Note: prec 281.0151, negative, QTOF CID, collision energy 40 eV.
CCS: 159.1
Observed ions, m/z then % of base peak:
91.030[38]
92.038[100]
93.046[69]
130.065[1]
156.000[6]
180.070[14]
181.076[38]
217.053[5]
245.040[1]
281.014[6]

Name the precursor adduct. [M-H]-. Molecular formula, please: C12H11ClN2O2S. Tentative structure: Cc1ccc(S(=O)(=O)Nc2cccnc2)c(Cl)c1.
